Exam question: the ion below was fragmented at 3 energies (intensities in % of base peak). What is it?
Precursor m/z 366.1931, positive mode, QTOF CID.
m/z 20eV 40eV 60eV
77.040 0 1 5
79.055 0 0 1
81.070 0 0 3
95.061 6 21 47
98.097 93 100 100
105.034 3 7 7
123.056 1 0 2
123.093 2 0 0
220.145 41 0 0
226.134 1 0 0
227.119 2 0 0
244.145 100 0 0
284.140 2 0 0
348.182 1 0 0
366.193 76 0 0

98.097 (C6H12N+) becomes the base peak at high energy, while 244.145 (C14H18N3O+) holds that role at low energy.
Note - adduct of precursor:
[M+H]+
Annotated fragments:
244.145 C14H18N3O+, 220.145 C12H18N3O+, 98.097 C6H12N+, 95.061 C5H7N2+
Formula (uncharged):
C20H23N5O2
2D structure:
C1(c2noc(-c3ccccc3)n2)CCCCCN1C(=O)Cc1cnn(C)c1
